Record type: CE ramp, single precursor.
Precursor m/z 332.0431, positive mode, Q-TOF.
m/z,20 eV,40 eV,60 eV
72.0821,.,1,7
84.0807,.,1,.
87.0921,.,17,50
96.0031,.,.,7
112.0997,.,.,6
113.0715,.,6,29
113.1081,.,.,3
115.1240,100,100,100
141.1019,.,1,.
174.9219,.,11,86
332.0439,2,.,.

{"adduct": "[M+H]+", "formula": "C12H18BrN3OS", "smiles": "CN1CCCN(C(=O)NCc2cc(Br)cs2)CC1"}
